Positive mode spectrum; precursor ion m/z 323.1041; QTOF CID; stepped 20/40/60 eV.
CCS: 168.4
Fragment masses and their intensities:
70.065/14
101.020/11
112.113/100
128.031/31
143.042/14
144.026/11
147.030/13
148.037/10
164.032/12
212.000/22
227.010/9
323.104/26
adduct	[M+H]+
neutral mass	322.0963
precursor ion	C13H18F3N2O2S+
fragments	227.010 C6H6F3N2O2S+, 212.000 C6H5F3NO2S+, 148.037 C6H5F3N+, 112.113 C7H14N+, 70.065 C4H8N+
formula	C13H17F3N2O2S
rdbe	5
groups	sulfonamide, pyridine, trifluoromethyl
smiles	CC(C)N(C1CCC1)S(=O)(=O)c1ccc(C(F)(F)F)nc1
